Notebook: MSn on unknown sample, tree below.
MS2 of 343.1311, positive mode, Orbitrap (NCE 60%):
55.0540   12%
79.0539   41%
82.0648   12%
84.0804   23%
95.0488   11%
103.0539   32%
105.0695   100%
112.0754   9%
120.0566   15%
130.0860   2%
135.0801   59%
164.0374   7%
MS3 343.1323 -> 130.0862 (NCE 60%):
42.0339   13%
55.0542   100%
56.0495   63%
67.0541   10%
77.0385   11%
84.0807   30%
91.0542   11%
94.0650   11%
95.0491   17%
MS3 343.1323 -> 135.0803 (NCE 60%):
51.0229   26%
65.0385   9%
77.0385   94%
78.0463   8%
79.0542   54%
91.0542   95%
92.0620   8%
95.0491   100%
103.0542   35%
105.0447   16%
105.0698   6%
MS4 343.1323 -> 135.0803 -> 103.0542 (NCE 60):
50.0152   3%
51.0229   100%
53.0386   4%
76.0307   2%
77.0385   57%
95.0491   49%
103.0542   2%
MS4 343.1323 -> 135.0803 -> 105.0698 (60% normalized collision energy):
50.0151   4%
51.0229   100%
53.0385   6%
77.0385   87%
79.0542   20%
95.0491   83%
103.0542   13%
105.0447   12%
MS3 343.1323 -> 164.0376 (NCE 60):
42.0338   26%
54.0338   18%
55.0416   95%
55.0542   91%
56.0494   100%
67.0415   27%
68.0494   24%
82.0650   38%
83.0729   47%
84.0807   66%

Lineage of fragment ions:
C15H23N2O5S+ -(C9H11NO3S)-> C6H12NO2+
C15H23N2O5S+ -(C6H12N2O4S)-> C9H11O+ -(CH4O)-> C8H7+
C15H23N2O5S+ -(C6H12N2O4S)-> C9H11O+ -(CH2O)-> C8H9+
C15H23N2O5S+ -(C10H13NO2)-> C5H10NO3S+
ADDUCT: [M+H]+
FORMULA: C15H22N2O5S
SMILES: COc1cccc(CCNS(=O)(=O)N2CCC(C(=O)O)CC2)c1
